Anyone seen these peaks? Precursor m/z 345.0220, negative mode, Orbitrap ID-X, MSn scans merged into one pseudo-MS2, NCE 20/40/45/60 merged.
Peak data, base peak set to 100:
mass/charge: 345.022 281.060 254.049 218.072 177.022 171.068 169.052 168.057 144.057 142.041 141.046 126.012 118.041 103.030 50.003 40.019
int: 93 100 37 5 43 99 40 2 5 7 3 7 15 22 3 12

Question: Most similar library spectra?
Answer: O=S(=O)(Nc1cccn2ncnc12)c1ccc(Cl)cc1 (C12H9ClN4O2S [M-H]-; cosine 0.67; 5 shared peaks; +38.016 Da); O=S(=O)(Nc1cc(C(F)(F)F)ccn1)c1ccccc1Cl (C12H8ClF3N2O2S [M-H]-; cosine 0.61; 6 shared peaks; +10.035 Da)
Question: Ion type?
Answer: [M-H]-
Question: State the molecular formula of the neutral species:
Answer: C15H11ClN4O2S
Question: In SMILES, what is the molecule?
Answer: O=S(=O)(Nc1ccc(-c2cncnc2)cn1)c1cccc(Cl)c1
